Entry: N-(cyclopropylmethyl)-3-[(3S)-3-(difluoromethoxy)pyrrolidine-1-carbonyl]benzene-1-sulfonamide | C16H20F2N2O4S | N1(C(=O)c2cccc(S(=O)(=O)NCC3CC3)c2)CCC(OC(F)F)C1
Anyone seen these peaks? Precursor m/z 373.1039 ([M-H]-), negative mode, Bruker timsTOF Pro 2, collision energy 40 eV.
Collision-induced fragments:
305.0971 100
134.0279 36 C4H8NO2S-
241.1349 22
238.0549 18 C11H12NO3S-
236.0380 14 C11H10NO3S-
172.0768 11 C11H10NO-
373.1028 10 C16H19F2N2O4S-
64.9714 6 HO2S-
265.0645 6 C12H13N2O3S-
239.1166 5
209.0510 5
CCS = 187.8
